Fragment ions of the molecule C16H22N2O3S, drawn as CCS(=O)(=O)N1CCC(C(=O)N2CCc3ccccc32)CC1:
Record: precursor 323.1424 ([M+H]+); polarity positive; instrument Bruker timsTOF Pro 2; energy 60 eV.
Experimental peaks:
68.050 (8), 69.033 (7), 77.039 (8), 80.050 (3), 82.065 (39), 84.081 (100), 91.054 (9), 94.065 (8), 103.055 (9), 112.076 (19), 112.113 (3), 117.057 (3), 118.065 (91), 119.073 (57), 120.081 (91), 122.027 (5), 128.049 (8), 132.081 (8), 156.081 (3), 174.092 (17)
Collision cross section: 172.5
